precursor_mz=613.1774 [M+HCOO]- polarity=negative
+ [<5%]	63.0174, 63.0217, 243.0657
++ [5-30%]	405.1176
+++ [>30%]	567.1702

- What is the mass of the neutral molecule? 568.1792
- Which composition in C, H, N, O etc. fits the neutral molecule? C26H32O14
- Give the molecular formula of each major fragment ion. 567.1702 C26H31O14-; 405.1176 C20H21O9-
- Natural-product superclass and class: Shikimates and Phenylpropanoids > Stilbenoids > Monomeric stilbenes
- Functional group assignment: phenol; alcohol; glycoside; benzene ring
- Any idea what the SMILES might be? OCC1OC(Oc2cc(O)cc(C=Cc3ccc(OC4OC(CO)C(O)C(O)C4O)cc3O)c2)C(O)C(O)C1O
- Name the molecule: Mulberroside A
- It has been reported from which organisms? Morus alba, Morus nigra and others
- Instrument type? Orbitrap ID-X
- Collision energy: 15% (normalized)
